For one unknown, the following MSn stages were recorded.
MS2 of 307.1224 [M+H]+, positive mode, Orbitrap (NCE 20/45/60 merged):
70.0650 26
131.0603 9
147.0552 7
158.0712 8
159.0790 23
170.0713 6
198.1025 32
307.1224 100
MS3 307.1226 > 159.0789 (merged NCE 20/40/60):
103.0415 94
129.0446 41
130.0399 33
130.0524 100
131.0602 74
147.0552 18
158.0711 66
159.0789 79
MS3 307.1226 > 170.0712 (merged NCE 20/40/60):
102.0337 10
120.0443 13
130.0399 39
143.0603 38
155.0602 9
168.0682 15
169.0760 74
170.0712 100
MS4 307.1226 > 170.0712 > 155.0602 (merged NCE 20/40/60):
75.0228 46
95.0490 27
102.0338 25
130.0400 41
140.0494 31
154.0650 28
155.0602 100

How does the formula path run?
C14H19N4O2S+ -(C5H10NO2S)-> C9H9N3+
C14H19N4O2S+ -(C4H11NO2S)-> C10H8N3+ -(HN)-> C10H7N2+
{"formula": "C14H18N4O2S", "smiles": "CN(C1CCN(c2cnc3ccccc3n2)C1)S(C)(=O)=O"}
